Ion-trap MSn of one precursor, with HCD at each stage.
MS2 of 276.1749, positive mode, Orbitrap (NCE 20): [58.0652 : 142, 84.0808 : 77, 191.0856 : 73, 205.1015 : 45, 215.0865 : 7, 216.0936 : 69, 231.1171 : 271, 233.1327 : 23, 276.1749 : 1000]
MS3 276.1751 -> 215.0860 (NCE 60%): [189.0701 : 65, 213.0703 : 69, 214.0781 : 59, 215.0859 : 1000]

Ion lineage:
C20H22N+ -(C3H11N)-> C17H11+
- Which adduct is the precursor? [M+H]+
- What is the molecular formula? C20H21N
- Compound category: Dibenzocycloheptenes
- Compound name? cyclobenzaprine
- Canonical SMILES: CN(C)CCC=C1c2ccccc2C=Cc2ccccc21
